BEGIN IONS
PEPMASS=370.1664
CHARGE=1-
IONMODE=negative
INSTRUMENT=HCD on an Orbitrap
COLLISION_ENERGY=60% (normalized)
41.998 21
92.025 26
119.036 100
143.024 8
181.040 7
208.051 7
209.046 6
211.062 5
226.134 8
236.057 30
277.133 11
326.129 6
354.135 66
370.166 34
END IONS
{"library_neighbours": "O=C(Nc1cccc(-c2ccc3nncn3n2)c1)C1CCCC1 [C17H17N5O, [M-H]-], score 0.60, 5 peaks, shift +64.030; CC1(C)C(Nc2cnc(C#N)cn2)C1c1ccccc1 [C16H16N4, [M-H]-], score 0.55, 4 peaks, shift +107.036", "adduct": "[M-H]-", "formula": "C22H21N5O", "fragments": "354.135 C21H16N5O-; 236.057 C12H6N5O-; 119.036 C5H3N4-; 41.998 CNO-", "diagnostic_ions": "41.998 = cyanate", "smiles": "c1ccc(-c2ccc3nncn3n2)cc1NC(=O)c1ccc(C(C)(C)C)cc1"}
